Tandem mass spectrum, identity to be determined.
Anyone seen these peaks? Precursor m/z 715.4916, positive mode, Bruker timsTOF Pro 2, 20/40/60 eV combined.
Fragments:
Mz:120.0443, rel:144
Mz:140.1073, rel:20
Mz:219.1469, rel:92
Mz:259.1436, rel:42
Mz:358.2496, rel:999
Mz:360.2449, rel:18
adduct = [2M+H]+
neutral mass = 357.2416
precursor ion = C42H63N6O4+
fragments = 358.2496 C21H32N3O2+, 259.1436 C15H19N2O2+, 120.0443 C7H6NO+
formula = C21H31N3O2
rdbe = 8
groups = amide, secondary amine, benzene ring, piperidine
smiles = O=C(CCC1CCNCC1)Nc1ccc(C(=O)N2CCCCCC2)cc1
